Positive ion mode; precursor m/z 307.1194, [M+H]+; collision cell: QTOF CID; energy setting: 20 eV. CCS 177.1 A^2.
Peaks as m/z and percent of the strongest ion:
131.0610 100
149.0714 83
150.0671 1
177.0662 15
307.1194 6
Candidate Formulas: C17H14N4O2 (+1.5 ppm), C14H18ClF3N2 (+3.5 ppm), C15H13F3N4 (+9.4 ppm); 46 CHNOPSFCl formulas within 10 ppm
Formula: C17H14N4O2
Rdbe: 13
Groups: methoxy; aniline nitrogen; nitrile; benzene ring
Name: 4-({[3-(3-methoxyphenyl)-1,2,4-oxadiazol-5-yl]methyl}amino)benzonitrile
Smiles: c1(-c2cccc(OC)c2)noc(CNc2ccc(C#N)cc2)n1
